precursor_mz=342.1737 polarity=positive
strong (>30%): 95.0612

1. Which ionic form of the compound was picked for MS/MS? [M+H]+
2. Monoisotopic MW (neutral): 341.1652
3. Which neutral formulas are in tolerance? C10H22ClF2N9 (+2.8 ppm), C18H20FN5O (+3.6 ppm), C13H27NO9 (-6.3 ppm), C13H23N7O2S (+8.9 ppm); 36 CHNOPSFCl formulas within 10 ppm
4. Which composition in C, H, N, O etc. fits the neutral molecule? C18H20FN5O
5. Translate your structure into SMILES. Cn1cc(CN2CC(F)CC2CNC(=O)c2ccc(C#N)cc2)cn1
6. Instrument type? Bruker timsTOF Pro 2
7. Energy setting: 40 eV
8. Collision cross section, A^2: 185.5
